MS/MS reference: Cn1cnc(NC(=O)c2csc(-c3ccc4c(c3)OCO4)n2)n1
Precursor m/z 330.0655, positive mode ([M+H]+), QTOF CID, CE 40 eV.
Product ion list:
# Large
153.0014, 160.0396, 204.0119 [C10H6NO2S+], 232.0065 [C11H6NO3S+]
# Medium
147.0346, 170.0396, 234.0020, 234.0105, 312.0536 [C14H10N5O2S+]
# Small
106.0649, 142.0440, 147.0308, 154.9990, 173.9989 [C9H4NOS+]
Ion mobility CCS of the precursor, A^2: 176.9
